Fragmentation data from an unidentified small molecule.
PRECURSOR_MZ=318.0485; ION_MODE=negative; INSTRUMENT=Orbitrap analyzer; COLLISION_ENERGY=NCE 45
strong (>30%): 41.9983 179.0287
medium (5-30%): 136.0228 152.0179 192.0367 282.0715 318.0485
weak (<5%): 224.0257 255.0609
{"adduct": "[M-H]-", "formula": "C15H14ClN3OS", "smiles": "Cc1sc2nc(CNc3ccccc3Cl)[nH]c(=O)c2c1C"}
